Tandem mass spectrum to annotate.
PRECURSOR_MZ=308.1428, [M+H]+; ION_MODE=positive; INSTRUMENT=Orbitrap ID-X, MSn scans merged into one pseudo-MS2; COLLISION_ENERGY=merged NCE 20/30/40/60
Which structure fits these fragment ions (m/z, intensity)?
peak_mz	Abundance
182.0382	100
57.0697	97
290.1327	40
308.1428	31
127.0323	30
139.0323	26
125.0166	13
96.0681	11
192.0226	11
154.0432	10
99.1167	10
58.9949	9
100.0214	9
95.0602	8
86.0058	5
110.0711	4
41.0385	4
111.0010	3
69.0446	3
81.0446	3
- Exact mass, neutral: 307.1354
- Looking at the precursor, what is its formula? C15H22N3O2S+
- Major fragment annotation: 290.1327 C15H20N3OS+; 182.0382 C7H8N3OS+; 57.0697 C4H9+
- Give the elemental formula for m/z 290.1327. C15H20N3OS+
- Parent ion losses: H2O (water) to 290.1327
- Peaks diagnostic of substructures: 57.0697 = butyl cation
- Provide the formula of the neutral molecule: C15H21N3O2S
- Rings/DBs: 7
- Substructures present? amide, thiazole, pyrimidine
- Proposed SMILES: CCCC(CCC)C(=O)Nc1c(C)nc2sccn2c1=O
